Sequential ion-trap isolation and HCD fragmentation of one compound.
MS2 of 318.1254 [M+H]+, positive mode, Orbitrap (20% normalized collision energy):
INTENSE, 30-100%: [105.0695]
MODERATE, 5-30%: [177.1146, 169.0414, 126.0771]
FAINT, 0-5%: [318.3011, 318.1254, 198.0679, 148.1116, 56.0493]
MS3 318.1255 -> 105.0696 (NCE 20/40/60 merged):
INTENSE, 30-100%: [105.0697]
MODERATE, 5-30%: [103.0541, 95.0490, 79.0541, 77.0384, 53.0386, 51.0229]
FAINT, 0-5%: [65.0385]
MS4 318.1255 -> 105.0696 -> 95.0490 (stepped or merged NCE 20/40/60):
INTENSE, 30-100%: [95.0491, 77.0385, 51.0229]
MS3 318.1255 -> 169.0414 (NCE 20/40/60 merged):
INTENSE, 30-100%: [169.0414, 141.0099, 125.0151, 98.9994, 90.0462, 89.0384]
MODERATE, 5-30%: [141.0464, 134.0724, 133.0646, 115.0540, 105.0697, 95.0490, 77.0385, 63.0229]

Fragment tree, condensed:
C18H21ClNO2+ -(C10H12ClNO2)-> C8H9+
C18H21ClNO2+ -(C9H11NO)-> C9H10ClO+
Molecular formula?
C18H20ClNO2
In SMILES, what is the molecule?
Cc1ccc(CNC(=O)C(C)Oc2ccc(Cl)cc2C)cc1
